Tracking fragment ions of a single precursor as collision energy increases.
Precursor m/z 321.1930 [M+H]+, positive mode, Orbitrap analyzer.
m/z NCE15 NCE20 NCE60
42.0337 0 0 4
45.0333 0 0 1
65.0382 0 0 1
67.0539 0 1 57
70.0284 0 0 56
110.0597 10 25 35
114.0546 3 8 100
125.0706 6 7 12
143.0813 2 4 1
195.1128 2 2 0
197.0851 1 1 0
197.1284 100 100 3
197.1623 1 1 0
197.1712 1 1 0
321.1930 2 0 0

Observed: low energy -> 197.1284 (C10H17N2O2+) base peak; high energy -> 114.0546 (C5H8NO2+) base peak.
- Which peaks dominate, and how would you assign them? 197.1284 C10H17N2O2+; 125.0706 C6H9N2O+; 114.0546 C5H8NO2+; 110.0597 C6H8NO+; 70.0284 C3H4NO+; 67.0539 C5H7+
- State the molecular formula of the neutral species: C16H24N4O3
- What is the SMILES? N1(C(=O)N2CCOCC2)CCC(Oc2ncc(CC)cn2)CC1
